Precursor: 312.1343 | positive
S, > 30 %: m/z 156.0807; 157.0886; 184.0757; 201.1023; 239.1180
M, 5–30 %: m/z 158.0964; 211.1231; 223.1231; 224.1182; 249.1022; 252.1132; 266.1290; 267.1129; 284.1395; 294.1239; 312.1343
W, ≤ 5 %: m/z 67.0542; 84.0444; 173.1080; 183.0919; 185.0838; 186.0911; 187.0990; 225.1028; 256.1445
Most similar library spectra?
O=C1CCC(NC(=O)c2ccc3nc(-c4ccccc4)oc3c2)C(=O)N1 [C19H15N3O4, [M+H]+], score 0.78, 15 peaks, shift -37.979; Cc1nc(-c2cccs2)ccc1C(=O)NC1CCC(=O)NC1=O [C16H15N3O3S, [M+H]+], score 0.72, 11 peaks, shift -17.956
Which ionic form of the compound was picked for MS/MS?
[M+H]+
Monoisotopic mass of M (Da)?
311.1270
Q: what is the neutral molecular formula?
C17H17N3O3
Give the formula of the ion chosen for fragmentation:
C17H18N3O3+
Predicted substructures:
amide; imide; benzene ring; pyridine
Structure, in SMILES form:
Cc1ccc2nc(C)cc(C(=O)NC3CCC(=O)NC3=O)c2c1
Instrument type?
Orbitrap ID-X
Which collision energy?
NCE 45%
